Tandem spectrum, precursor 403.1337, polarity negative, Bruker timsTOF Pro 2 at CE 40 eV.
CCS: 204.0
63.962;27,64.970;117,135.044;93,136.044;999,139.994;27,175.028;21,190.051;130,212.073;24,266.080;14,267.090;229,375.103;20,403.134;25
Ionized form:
[M-H]-
Candidate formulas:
C20H24N2O5S (+0.9 ppm), C18H26F2N2O2S2 (+1.5 ppm), C13H27ClFN4O5P (+4.5 ppm), C22H25ClO5 (+4.8 ppm); 160 CHNOPSFCl formulas within 10 ppm
Which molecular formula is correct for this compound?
C20H24N2O5S
SMILES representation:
c1(C(=O)NCc2ccc(C(=O)OC)cc2)cccc(S(=O)(=O)N(CC)CC)c1
